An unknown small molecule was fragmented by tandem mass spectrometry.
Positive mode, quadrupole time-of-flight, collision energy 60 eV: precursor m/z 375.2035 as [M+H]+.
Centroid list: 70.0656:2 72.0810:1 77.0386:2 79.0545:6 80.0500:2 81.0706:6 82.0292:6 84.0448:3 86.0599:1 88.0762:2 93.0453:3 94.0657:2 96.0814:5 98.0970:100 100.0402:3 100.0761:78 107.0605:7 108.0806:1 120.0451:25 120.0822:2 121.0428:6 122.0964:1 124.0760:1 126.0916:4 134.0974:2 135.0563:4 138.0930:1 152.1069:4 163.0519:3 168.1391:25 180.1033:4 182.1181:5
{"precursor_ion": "C19H27N4O4+", "formula": "C19H26N4O4", "rdbe": "9", "groups": "amide; tertiary amine; piperidine; morpholine; furan", "name": "3-[3-(furan-2-yl)-1,2,4-oxadiazol-5-yl]-1-{4-[(morpholin-4-yl)methyl]piperidin-1-yl}propan-1-one", "smiles": "O=C(CCc1nc(-c2ccco2)no1)N1CCC(CN2CCOCC2)CC1"}
